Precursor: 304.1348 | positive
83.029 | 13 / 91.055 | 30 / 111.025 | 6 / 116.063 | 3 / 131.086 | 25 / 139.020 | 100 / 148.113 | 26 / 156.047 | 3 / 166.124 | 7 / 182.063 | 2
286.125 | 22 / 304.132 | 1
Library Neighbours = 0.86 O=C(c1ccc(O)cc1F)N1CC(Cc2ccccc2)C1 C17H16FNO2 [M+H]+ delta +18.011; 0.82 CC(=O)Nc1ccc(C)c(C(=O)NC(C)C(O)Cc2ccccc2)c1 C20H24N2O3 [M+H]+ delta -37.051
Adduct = [M+H]+
Formula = C17H18FNO3
Fragments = 286.125 C17H17FNO2+; 139.020 C7H4FO2+; 116.063 C9H8+; 111.025 C6H4FO+; 83.029 C5H4F+
Neutral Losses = H2O (water) to 286.125
Smiles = CC(NC(=O)c1ccc(O)cc1F)C(O)Cc1ccccc1
Instrument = Bruker timsTOF Pro 2
Collision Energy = stepped 20/40/60 eV
Ccs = 170.7
